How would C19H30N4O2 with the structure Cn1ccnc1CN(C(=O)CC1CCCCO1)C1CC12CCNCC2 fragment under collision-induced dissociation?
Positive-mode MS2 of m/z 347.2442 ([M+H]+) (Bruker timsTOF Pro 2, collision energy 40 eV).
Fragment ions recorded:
**> 30 %** 95.061 [C5H7N2+]
**5–30 %** 83.061 [C4H7N2+] 85.065 [C5H9O+] 110.097 [C7H12N+] 112.087 [C5H10N3+] 122.097 [C8H12N+] 139.123 [C8H15N2+] 221.176 [C12H21N4+]
**≤ 5 %** 81.070 [C6H9+] 96.081 [C6H10N+] 108.081 [C7H10N+] 124.087 [C6H10N3+] 127.036 204.151 [C12H18N3+] 265.191 [C15H25N2O2+]
Ion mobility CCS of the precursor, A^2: 185.0
